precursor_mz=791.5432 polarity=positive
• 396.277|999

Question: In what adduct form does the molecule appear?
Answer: [2M+H]+
Question: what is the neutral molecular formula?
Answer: C23H33N5O
Question: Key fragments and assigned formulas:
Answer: 396.277 C23H34N5O+
Question: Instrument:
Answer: Bruker timsTOF Pro 2
Question: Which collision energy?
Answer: 20 eV
Question: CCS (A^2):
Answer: 284.4
